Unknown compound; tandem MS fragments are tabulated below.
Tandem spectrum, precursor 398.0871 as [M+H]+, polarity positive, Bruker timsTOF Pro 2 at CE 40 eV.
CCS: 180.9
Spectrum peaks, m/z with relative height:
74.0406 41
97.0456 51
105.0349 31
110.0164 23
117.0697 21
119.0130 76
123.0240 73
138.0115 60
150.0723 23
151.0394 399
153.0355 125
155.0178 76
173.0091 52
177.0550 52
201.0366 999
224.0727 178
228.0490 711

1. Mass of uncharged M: 397.0796
2. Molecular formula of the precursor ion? C18H18F2NO5S+
3. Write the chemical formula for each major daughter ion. 177.0550 C10H9O3+, 151.0394 C8H7O3+, 138.0115 C7H3FO2+, 123.0240 C7H4FO+, 119.0130 C7H3O2+
4. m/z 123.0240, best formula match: C7H4FO+
5. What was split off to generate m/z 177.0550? C8H9F2NO2S
6. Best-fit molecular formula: C18H17F2NO5S
7. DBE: 10
8. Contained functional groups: amide; sulfone; methoxy; benzene ring
9. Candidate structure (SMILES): c1ccc(OC)c(OC(F)F)c1C(=O)N1CCS(=O)(=O)c2ccccc2C1
